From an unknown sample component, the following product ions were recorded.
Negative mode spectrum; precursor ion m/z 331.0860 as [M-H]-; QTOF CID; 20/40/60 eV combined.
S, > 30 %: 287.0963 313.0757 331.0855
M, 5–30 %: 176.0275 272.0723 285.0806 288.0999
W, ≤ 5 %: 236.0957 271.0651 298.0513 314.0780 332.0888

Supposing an [M-H]- ion, M works out to 331.0860 + 1.0073 = 332.0933 Da.
Elemental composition C17H17ClN2O3 (+1.5 ppm, RDBE 10), picked from 81 formulas within 10 ppm.
Annotated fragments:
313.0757 C17H14ClN2O2-, loss of water (H2O)
287.0963 C16H16ClN2O-, loss of carbon dioxide (CO2)
285.0806 C16H14ClN2O-, loss of formic acid (or H2O + CO) (CH2O2)
272.0723 C15H13ClN2O-, loss of C2H3O2
236.0957 C15H12N2O-, loss of C2H4ClO2
Conclusion: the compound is Cc1nc(C=Cc2ccc(Cl)cc2C)[nH]c(=O)c1CCC(=O)O, formula C17H17ClN2O3.
